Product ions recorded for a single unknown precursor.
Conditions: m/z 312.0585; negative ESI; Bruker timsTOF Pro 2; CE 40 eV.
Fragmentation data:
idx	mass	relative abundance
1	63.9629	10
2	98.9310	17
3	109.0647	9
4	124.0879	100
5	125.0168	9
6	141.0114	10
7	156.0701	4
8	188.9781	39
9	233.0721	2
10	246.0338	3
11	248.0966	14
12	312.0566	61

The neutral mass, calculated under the [M-H]- assumption, is 312.0585 + 1.0073 = 313.0658 Da.
Accurate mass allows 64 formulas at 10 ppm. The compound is C13H16ClN3O2S (+1.9 ppm, 7 rings plus double bonds).
So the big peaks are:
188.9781 C7H6ClO2S-, loss of C6H9N3
125.0168 C7H6Cl-, loss of C6H9N3O2S
124.0879 C6H10N3-, loss of C7H5ClO2S
63.9629 O2S-, loss of C13H15ClN3
Substructure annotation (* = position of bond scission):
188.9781 *S(=O)(=O)c1ccc(C)cc1Cl
125.0168 *c1ccc(C)cc1Cl
124.0879 *Nc1c(C)c(C)nn1C
Confirmed: Cc1nn(C)c(NS(=O)(=O)c2ccc(C)cc2Cl)c1C (C13H16ClN3O2S).
